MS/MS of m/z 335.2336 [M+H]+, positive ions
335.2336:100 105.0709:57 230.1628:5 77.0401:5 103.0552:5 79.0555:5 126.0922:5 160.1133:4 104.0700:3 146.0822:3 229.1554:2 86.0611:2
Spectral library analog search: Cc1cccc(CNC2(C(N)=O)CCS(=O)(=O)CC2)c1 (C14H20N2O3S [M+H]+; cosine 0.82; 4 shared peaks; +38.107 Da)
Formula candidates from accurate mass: C19H30N2O3 (+2.0 ppm), C17H35O4P (-2.9 ppm), C14H31ClN6O (+4.6 ppm); 16 CHNOPSFCl formulas within 10 ppm
Assigned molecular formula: C19H30N2O3
Fragmentation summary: 230.1628 C11H22N2O3+, 160.1133 C11H14N+, 126.0922 C7H12NO+, 105.0709 C8H9+, 104.0700 C4H10NO2+, 103.0552 C8H7+, 79.0555 C6H7+, 77.0401 C6H5+
Assigned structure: Cc1cccc(CN2CC(COCC(=O)N(C)C)OC(C)(C)C2)c1
Which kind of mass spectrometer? Bruker timsTOF Pro 2
Which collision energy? 20/40/60 eV combined
CCS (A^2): 183.5
